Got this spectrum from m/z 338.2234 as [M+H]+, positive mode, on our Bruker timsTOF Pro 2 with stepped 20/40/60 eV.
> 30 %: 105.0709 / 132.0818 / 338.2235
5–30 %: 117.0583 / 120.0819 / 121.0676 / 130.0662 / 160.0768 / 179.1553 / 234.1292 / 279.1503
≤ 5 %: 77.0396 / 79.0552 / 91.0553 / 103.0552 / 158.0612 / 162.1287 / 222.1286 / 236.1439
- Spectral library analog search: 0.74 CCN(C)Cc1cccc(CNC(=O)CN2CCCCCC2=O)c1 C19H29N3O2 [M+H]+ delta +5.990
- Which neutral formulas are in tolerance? C13H29ClFN7 (+1.3 ppm), C21H27N3O (+2.1 ppm), C11H25F2N9O (+3.3 ppm), C20H32ClNO (-3.3 ppm), C15H32ClN3O3 (+8.6 ppm); 17 CHNOPSFCl formulas within 10 ppm
- Molecular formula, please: C21H27N3O
- Assign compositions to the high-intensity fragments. 279.1503 C18H19N2O+; 179.1553 C11H19N2+; 160.0768 C10H10NO+; 132.0818 C9H10N+; 130.0662 C9H8N+; 120.0819 C8H10N+; 117.0583 C8H7N+; 105.0709 C8H9+
- SMILES: CCN(C)Cc1cccc(CNC(=O)C2CCCc3cccnc32)c1
